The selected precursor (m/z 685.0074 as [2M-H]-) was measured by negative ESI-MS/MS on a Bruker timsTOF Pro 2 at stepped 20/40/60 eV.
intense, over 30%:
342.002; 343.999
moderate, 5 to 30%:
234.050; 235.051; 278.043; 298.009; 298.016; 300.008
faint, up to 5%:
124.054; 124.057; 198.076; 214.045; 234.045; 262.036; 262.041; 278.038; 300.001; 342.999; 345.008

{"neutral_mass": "343.0081", "formula": "C14H11ClFNO4S", "smiles": "Cc1ccc(NS(=O)(=O)c2ccc(C(=O)O)cc2Cl)c(F)c1"}
